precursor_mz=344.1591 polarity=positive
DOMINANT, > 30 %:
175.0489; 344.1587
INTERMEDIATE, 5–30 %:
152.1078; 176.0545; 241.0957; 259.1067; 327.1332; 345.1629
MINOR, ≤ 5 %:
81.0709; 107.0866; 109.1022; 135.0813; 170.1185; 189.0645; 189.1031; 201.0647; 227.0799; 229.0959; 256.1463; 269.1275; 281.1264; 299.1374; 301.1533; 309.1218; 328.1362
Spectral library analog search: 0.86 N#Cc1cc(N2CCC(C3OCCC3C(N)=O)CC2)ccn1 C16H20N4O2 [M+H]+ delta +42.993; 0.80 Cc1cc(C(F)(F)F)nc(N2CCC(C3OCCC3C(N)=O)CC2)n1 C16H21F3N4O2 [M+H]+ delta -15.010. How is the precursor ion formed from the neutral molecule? [M+H]+. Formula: C16H20F3N3O2. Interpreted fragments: 327.1332 C16H18F3N2O2+, 309.1218 C16H16F3N2O+, 299.1374 C15H18F3N2O+, 259.1067 C12H14F3N2O+, 241.0957 C12H12F3N2+, 227.0799 C11H10F3N2+, 189.0645 C8H8F3N2+, 175.0489 C7H6F3N2+. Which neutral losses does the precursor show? H3N (ammonia) to 327.1332; CH3NO (formamide (or NH3 + CO)) to 299.1374. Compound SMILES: NC(=O)C1CCOC1C1CCN(c2ccnc(C(F)(F)F)c2)CC1. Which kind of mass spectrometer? Bruker timsTOF Pro 2. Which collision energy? 40 eV. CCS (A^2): 177.1.
